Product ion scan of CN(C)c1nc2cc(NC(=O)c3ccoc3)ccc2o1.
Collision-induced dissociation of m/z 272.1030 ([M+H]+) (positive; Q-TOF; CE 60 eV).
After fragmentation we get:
small [0-5%]: 135.0317
medium [5-30%]: 106.0288, 107.0371, 134.0245, 134.0483, 148.0511, 160.0271, 163.0510, 163.0743, 171.0562, 177.0898, 188.0462, 189.0538, 200.0823, 204.0776
large [30-100%]: 95.0134
